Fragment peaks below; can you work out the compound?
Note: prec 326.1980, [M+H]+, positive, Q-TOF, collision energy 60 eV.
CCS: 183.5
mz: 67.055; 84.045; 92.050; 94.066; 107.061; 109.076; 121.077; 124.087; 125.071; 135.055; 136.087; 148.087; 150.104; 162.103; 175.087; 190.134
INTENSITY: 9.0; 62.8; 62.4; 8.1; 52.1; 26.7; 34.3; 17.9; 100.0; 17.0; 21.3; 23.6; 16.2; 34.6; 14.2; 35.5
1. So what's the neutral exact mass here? 325.1903
2. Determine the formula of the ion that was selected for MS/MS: C18H24N5O+
3. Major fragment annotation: 190.134 C11H16N3+; 125.071 C6H9N2O+; 107.061 C6H7N2+; 92.050 C6H6N+; 84.045 C4H6NO+
4. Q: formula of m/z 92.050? C6H6N+
5. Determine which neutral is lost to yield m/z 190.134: C7H8N2O
6. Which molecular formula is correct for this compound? C18H23N5O
7. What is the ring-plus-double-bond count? 10
8. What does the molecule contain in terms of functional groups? amide; aniline nitrogen; pyridine; piperidine; pyrimidine
9. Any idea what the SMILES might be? Cc1cccc(NC(=O)C2CCCN(c3cc(C)nc(C)n3)C2)n1
